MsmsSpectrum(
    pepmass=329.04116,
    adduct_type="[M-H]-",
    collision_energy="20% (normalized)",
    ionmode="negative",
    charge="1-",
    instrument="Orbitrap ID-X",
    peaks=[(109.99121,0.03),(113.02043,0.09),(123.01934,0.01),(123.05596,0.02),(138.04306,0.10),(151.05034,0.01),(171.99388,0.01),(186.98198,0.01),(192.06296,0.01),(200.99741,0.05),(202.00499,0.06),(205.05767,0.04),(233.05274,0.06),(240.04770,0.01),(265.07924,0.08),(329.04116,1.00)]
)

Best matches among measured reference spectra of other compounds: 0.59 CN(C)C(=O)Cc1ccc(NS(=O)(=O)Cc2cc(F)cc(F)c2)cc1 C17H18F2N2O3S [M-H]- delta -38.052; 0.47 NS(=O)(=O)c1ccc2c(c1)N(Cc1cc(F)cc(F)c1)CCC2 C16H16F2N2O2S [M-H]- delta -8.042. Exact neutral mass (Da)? 330.0486. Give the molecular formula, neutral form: C13H12F2N2O4S. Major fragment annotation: 265.07924 C13H11F2N2O2-; 138.04306 C6H6N2O2-; 113.02043 C6H3F2-. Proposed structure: COC(=O)C1=CN(Cc2cc(F)cc(F)c2)S(=O)(=O)N=C1C.
